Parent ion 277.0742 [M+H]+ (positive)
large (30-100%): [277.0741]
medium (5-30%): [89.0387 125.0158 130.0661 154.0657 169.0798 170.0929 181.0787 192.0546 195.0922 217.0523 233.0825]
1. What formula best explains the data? C14H13ClN2O2
2. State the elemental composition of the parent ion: C14H14ClN2O2+
3. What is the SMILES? Cc1ccc(-n2ncc(C(=O)O)c2C2CC2)cc1Cl
4. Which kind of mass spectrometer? Bruker timsTOF Pro 2
5. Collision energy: 20/40/60 eV combined
6. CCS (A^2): 163.0
